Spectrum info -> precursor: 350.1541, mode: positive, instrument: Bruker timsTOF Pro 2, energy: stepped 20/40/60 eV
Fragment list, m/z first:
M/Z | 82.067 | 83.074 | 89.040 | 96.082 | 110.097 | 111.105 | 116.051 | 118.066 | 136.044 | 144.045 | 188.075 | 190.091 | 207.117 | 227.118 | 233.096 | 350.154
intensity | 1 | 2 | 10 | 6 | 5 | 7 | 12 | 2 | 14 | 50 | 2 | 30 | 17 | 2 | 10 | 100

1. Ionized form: [M+H]+
2. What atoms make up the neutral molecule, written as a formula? C17H23N3O3S
3. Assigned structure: C(CN1CCC(NC(=O)c2cc3ccccc3[nH]2)CC1)S(C)(=O)=O
4. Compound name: N-[1-(2-methanesulfonylethyl)piperidin-4-yl]-1H-indole-2-carboxamide
